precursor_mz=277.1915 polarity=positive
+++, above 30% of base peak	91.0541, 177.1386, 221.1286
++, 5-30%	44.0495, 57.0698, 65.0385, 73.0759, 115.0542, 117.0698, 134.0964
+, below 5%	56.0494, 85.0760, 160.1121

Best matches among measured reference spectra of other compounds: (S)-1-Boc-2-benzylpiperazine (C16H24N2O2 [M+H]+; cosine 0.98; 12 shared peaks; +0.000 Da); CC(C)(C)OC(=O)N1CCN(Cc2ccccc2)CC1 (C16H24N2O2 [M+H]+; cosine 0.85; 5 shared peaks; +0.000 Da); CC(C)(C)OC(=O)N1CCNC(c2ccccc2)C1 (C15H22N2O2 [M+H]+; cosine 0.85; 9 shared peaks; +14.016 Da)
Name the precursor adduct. [M+H]+
Formulas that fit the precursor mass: C9H24N8S (-0.9 ppm), C16H24N2O2 (+1.6 ppm), C13H25FN2O3 (-2.5 ppm), C11H25ClN6 (+4.7 ppm); 5 CHNOPSFCl formulas within 5 ppm
From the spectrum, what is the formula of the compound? C16H24N2O2
Parent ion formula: C16H25N2O2+
Losses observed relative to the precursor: C4H8 (butene) to 221.1286; C5H8O2 (a Boc group, as isobutene + CO2) to 177.1386
Identity: 1-BOC-3-BENZYLPIPERAZINE
Putative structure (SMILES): CC(C)(C)OC(=O)N1CCNC(Cc2ccccc2)C1
Instrument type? Orbitrap ID-X, MSn scans merged into one pseudo-MS2
CE: NCE 15/20/40/60 merged
